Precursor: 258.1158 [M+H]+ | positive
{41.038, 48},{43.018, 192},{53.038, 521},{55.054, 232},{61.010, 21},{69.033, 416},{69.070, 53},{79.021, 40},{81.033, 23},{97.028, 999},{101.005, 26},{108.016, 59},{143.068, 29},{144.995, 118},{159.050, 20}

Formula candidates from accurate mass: C12H19NO3S (-0.2 ppm), C10H13F2N5O (-1.1 ppm), C6H20N5O2PS (+3.9 ppm), C9H17F2NO5 (+4.1 ppm), C9H20FNO4S (-4.6 ppm); 9 CHNOPSFCl formulas within 5 ppm. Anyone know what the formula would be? C12H19NO3S. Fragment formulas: 144.995 C5H5O3S+; 69.070 C5H9+; 69.033 C4H5O+; 55.054 C4H7+; 53.038 C4H5+; 41.038 C3H5+. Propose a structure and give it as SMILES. CCC1(CC)CN(S(=O)(=O)c2ccc(C)o2)C1. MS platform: Orbitrap ID-X. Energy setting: NCE 60.
